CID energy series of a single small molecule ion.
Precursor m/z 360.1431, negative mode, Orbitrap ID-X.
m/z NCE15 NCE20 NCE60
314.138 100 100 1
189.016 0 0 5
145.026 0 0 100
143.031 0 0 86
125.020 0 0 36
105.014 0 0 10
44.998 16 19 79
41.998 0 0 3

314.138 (C16H19F3NO2-) rules the low-energy spectrum, and 145.026 (C7H4F3-) rules the high-energy one.
Question: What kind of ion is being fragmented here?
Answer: [M+HCOO]-
Question: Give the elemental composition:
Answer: C16H20F3NO2
Question: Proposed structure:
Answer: CC(C)(NC(=O)c1ccc(C(F)F)c(F)c1)C1CCOCC1
